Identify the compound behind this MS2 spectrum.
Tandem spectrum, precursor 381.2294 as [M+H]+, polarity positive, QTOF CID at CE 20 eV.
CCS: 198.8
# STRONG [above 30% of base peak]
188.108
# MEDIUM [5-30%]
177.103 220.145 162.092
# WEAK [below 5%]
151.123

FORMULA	C22H28N4O2
RDBE	11
NAME	N-{1-[4-(2-oxopyrrolidin-1-yl)phenyl]ethyl}-4-(1H-pyrrol-1-yl)piperidine-1-carboxamide
SMILES	CC(NC(=O)N1CCC(n2cccc2)CC1)c1ccc(N2CCCC2=O)cc1
